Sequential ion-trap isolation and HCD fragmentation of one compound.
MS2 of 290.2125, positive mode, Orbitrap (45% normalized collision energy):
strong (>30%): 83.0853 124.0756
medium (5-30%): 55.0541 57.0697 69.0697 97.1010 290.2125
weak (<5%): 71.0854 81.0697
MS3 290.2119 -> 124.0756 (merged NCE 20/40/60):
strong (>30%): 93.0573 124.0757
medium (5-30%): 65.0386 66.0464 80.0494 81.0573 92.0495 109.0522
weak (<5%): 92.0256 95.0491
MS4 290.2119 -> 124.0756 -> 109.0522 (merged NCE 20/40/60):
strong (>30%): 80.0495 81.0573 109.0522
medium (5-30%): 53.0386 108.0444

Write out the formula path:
C18H28NO2+ -(C11H18O)-> C7H10NO+ -(CH3)-> C6H7NO+
{"adduct": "[M+H]+", "formula": "C18H27NO2", "class": "Monoterpenoids", "smiles": "COc1ccc(NC(=O)C2CC(C)CCC2C(C)C)cc1"}
